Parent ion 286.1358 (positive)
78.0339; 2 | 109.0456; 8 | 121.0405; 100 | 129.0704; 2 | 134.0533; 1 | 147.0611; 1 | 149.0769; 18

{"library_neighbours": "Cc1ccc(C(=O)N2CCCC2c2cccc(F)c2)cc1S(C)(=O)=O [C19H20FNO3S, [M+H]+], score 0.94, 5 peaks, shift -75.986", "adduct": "[M+H]+", "formula": "C16H16FN3O", "fragments": "149.0769 C10H10F+; 121.0405 C6H5N2O+; 109.0456 C7H6F+", "diagnostic_ions": "109.0456 = fluorobenzyl", "name": "2-(4-fluorophenyl)-N-(pyridin-3-yl)pyrrolidine-1-carboxamide", "smiles": "O=C(Nc1cccnc1)N1CCCC1c1ccc(F)cc1", "instrument": "Bruker timsTOF Pro 2", "collision_energy": "40 eV", "ccs": "167.2"}
